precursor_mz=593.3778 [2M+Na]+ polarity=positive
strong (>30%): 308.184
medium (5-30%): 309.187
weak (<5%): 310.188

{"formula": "C15H27NO4", "instrument": "Bruker timsTOF Pro 2", "collision_energy": "stepped 20/40/60 eV", "ccs": "248.6"}
